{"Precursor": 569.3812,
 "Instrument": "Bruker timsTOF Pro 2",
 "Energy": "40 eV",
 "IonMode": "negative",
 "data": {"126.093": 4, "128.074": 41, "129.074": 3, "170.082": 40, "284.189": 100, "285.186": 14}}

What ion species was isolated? [2M-H]-. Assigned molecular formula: C15H27NO4. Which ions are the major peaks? 128.074 C6H10NO2-. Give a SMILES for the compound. C(=O)(CC(O)(CCC)CCC)N1CCCCC1C(=O)O.
